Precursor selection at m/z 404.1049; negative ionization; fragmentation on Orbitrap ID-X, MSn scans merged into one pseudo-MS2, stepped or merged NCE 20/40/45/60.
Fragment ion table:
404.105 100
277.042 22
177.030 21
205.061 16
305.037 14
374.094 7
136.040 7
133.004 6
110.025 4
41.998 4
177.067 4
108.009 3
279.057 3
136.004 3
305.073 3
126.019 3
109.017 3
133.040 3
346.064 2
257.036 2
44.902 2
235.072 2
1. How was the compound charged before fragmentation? [M-H]-
2. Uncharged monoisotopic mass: 405.1136
3. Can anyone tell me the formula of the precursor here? C19H16F2N3O5-
4. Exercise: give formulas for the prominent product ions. 374.094 C18H14F2N3O4-, 205.061 C10H9N2O3-, 177.030 C8H5N2O3-, 136.040 C7H6NO2-, 133.004 C6HN2O2-
5. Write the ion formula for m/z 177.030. C8H5N2O3-
6. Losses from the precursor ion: CH2O (formaldehyde) to 374.094
7. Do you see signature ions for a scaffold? 41.998 = cyanate
8. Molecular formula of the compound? C19H17F2N3O5
9. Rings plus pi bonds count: 12
10. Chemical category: Pyridinecarboxylic acids and derivatives
11. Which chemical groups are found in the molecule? amide; lactam; benzene ring; pyridine; aryl fluoride
12. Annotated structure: CC1COC2Cn3cc(C(=O)NCc4ccc(F)cc4F)c(=O)c(O)c3C(=O)N12
13. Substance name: Cabotegravir
